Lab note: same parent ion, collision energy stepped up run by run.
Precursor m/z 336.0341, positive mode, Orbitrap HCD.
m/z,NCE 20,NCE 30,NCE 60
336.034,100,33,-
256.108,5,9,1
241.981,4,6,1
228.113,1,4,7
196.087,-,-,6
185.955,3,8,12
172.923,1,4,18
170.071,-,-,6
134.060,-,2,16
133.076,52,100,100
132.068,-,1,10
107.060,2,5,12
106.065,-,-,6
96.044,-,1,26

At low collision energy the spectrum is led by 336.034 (C14H15BrN3O2+); at high energy, 133.076 (C8H9N2+) takes over.
1. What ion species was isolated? [M+H]+
2. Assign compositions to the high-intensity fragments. 185.955 C6H5BrNO+, 172.923 C5H2BrO2+, 134.060 C8H8NO+, 133.076 C8H9N2+, 107.060 C6H7N2+, 96.044 C5H6NO+
3. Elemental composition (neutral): C14H14BrN3O2
4. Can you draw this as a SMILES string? CN(C(=O)c1ccc(Br)o1)C1CN(c2ccccn2)C1
